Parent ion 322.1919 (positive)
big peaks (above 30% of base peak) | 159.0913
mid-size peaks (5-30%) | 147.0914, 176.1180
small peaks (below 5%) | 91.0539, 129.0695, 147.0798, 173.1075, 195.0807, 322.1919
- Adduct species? [M+H]+
- Predicted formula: C20H23N3O
- Proposed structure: Cc1cccn2cc(CCNC(=O)CCCc3ccccc3)nc12
- Instrument: Orbitrap ID-X
- Which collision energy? 45% (normalized)
